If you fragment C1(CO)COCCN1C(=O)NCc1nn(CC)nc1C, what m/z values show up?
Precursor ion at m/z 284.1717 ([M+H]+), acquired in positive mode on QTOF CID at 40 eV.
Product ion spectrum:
HIGH [>30%]: [96.057, 118.087, 124.088]
MID [5-30%]: [100.077, 144.066]
LOW [<5%]: [70.067, 114.056]
